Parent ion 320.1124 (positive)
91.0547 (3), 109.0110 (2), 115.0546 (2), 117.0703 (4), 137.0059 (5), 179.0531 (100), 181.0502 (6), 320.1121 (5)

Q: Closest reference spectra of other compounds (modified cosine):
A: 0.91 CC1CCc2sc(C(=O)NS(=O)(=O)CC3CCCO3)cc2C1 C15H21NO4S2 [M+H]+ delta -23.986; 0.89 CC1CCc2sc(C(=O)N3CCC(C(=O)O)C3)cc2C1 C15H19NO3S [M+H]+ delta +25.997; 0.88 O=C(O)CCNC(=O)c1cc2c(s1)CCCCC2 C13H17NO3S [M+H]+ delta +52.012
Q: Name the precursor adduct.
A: [M+H]+
Q: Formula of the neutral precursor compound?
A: C17H18FNO2S
Q: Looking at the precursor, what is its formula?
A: C17H19FNO2S+
Q: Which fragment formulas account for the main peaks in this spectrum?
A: 137.0059 C7H5OS+
Q: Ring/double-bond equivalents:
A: 9
Q: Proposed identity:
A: N-(2-fluoro-6-methoxyphenyl)-5-methyl-4,5,6,7-tetrahydro-1-benzothiophene-2-carboxamide
Q: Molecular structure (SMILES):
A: COc1cccc(F)c1NC(=O)c1cc2c(s1)CCC(C)C2
Q: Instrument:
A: Bruker timsTOF Pro 2
Q: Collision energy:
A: stepped 20/40/60 eV
Q: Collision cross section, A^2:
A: 172.5
